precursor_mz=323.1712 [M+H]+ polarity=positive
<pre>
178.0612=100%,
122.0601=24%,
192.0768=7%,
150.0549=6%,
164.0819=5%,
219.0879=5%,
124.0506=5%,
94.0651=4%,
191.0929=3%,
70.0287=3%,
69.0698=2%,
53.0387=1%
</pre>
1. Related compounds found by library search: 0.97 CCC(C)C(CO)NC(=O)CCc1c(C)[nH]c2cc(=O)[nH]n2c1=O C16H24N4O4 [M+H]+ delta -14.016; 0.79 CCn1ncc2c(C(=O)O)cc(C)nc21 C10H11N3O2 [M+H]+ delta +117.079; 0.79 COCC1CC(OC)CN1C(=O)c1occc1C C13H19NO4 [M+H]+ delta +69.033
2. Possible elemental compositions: C15H22N4O4 (-0.6 ppm), C17H29Cl2F (+2.8 ppm), C16H23FN4S (+3.7 ppm); 14 CHNOPSFCl formulas within 5 ppm
3. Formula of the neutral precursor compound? C15H22N4O4
4. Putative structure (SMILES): Cc1[nH]c2cc(=O)[nH]n2c(=O)c1CCC(=O)NC(CO)C(C)C
5. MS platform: Orbitrap ID-X
6. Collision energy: NCE 60
